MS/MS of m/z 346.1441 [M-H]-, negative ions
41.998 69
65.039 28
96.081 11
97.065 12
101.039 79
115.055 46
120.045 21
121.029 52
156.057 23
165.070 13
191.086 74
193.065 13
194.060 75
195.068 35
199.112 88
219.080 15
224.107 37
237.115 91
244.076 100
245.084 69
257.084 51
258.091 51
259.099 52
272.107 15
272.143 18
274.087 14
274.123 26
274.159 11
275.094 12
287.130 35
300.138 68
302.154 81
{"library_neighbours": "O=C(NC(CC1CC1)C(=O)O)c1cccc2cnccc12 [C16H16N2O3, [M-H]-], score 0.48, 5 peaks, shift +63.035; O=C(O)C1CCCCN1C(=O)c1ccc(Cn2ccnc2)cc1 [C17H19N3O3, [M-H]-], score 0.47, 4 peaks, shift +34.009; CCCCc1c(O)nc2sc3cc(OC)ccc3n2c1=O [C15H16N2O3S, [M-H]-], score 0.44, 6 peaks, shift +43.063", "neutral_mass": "347.1521", "candidate_formulas": "C17H22ClN5O (+0.3 ppm), C17H30ClNS2 (+1.6 ppm), C22H21NO3 (-2.2 ppm); 30 CHNOPSFCl formulas within 5 ppm", "formula": "C22H21NO3", "smiles": "CCCCc1c(O)[nH]c(-c2ccccc2)c(C(=O)c2ccccc2)c1=O", "instrument": "Orbitrap ID-X", "collision_energy": "NCE 60"}
